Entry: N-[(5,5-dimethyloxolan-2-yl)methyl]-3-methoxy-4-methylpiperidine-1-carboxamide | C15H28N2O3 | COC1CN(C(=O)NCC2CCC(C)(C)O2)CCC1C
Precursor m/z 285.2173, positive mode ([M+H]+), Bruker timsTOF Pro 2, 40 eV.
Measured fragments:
+++, > 30 %: 98.0972 / 156.1029
++, 5–30 %: 69.0699 / 70.0654 / 79.0542 / 81.0704 / 82.0655 / 83.0734 / 84.0811 / 88.0399 / 95.0859 / 96.0444 / 96.0815 / 97.0893 / 110.0974 / 112.1127 / 114.0557 / 124.0760 / 128.1079 / 130.1232
CCS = 166.6
